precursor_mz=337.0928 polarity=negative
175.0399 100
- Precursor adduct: [M-H]-
- What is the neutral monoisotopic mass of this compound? 338.1002
- Which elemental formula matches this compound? C16H18O8
- Top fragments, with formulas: 175.0399 C10H7O3-
- Chemotaxonomic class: Organic oxygen compounds > Organooxygen compounds > Carbohydrates and carbohydrate conjugates
- Biosynthesis-based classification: Polyketides / Naphthalenes
- Putative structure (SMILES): OCC1OC(Oc2ccc(O)c3cccc(O)c23)C(O)C(O)C1O
- Name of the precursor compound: alpha-Hydrojuglone 4-glucoside
- Instrument: Orbitrap ID-X
- Energy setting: NCE 20
